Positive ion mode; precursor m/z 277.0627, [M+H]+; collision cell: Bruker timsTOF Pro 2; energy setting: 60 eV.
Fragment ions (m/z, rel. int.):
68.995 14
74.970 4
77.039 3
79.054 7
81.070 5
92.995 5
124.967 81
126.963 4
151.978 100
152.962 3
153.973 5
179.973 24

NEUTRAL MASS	276.0544
PRECURSOR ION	C11H12F3N2OS+
FRAGMENTS	179.973 C5HF3NOS+, 151.978 C4HF3NS+, 68.995 CF3+
FORMULA	C11H11F3N2OS
RDBE	6
GROUPS	amide; thiazole; trifluoromethyl
SMILES	O=C(NC12CCCC1C2)c1ncsc1C(F)(F)F
NAME	rac-N-[(1R,5R)-bicyclo[3.1.0]hexan-1-yl]-5-(trifluoromethyl)-1,3-thiazole-4-carboxamide
